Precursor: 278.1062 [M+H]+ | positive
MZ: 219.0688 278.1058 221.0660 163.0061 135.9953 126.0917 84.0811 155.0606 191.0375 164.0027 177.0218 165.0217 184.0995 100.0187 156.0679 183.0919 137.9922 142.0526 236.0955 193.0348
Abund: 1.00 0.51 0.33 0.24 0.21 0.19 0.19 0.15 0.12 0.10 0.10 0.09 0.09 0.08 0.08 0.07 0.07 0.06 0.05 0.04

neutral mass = 277.0982
formula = C14H16ClN3O
precursor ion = C14H17ClN3O+
smiles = CC(=O)NC1CCCN(c2ccc(C#N)c(Cl)c2)C1
instrument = Bruker timsTOF Pro 2
collision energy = 20/40/60 eV combined
ccs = 166.0
